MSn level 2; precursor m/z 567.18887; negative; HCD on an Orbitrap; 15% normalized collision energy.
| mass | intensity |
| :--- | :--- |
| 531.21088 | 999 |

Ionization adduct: [M+Cl]-. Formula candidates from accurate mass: C29H27F3N6O (-0.7 ppm), C19H42ClN6O3PS2 (+1.6 ppm), C24H30F2N8O2S (+2.7 ppm), C29H38FO4PS (-3.3 ppm), C16H37F4N6O5PS (-4.7 ppm); 199 CHNOPSFCl formulas within 5 ppm. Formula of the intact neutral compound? C29H27F3N6O. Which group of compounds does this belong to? Benzenoids > Benzene and substituted derivatives > Anilides. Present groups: amide; tertiary amine; benzene ring; piperazine; imidazole; trifluoromethyl; alkyne. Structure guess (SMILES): Cc1ccc(C(=O)Nc2ccc(CN3CCN(C)CC3)c(C(F)(F)F)c2)cc1C#Cc1cnc2cccnn12. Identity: Ponatinib.
